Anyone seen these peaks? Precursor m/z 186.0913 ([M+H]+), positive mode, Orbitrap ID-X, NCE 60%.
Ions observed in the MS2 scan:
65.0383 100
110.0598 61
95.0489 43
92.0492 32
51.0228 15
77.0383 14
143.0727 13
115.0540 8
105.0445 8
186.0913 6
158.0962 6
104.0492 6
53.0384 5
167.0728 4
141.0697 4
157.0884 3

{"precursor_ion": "C12H12NO+", "formula": "C12H11NO", "rdbe": "8", "smiles": "Cc1ccc(=O)n(-c2ccccc2)c1", "name": "Pirfenidone"}
